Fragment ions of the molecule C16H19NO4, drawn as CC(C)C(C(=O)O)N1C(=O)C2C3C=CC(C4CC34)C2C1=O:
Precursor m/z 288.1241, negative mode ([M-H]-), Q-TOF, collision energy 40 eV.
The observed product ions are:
s [over 30%]: 109.017 [C5H3NO2-]	188.072 [C11H10NO2-] | m [5 to 30%]: 96.009 [C4H2NO2-]	201.079 [C12H11NO2-] | w [up to 5%]: 152.072 [C8H10NO2-]	82.030 [C4H4NO-]	145.066 [C10H9O-]	160.112 [C11H14N-]	143.051 [C10H7O-]	174.093 [C11H12NO-]
CCS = 169.0
